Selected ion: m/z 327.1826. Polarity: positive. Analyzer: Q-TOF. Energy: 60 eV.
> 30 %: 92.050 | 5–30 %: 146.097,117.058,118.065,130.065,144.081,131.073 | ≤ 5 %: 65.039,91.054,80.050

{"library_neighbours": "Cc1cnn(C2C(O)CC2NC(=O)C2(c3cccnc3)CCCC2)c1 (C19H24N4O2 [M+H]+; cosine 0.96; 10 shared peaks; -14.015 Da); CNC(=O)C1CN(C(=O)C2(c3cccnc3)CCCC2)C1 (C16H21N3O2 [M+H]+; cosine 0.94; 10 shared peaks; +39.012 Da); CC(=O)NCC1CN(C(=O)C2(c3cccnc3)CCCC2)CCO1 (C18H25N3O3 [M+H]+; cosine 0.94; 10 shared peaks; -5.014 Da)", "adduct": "[M+H]+", "formula": "C18H22N4O2", "rdbe": "10", "groups": "amide, alcohol, pyridine, pyrazole", "smiles": "c1ccn(C2C(O)CC2NC(=O)C2(c3cccnc3)CCCC2)n1"}
